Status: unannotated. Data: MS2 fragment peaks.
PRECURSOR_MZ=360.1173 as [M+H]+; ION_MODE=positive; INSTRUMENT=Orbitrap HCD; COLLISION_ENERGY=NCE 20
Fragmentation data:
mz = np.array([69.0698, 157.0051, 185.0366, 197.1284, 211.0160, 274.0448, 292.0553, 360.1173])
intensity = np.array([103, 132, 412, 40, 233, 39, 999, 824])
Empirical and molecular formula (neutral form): C17H20ClF2NO3. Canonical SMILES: O=C(c1cc(Cl)c2c(c1)OCCCO2)N(CC(F)F)CC1CCC1.
